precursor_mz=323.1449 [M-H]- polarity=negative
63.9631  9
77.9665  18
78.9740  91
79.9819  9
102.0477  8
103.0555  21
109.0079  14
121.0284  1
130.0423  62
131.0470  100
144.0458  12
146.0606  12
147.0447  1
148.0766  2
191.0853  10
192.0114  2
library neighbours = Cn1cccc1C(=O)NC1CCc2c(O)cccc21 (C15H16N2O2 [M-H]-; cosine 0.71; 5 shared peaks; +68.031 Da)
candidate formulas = C16H24N2O3S (+4.4 ppm), C11H25ClN6OS (+7.0 ppm), C18H25ClO3 (+9.1 ppm); 39 CHNOPSFCl formulas within 10 ppm
formula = C16H24N2O3S
fragments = 130.0423 C9H6O-, 109.0079 CH5N2O2S-, 103.0555 C8H7-, 78.9740 HNO2S-, 77.9665 NO2S-
name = N-cyclohexyl-N-methyl[(4-hydroxy-2,3-dihydro-1H-inden-1-yl)amino]sulfonamide
smiles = CN(C1CCCCC1)S(=O)(=O)NC1CCc2c(O)cccc21
instrument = Bruker timsTOF Pro 2
collision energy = 60 eV
ccs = 180.6
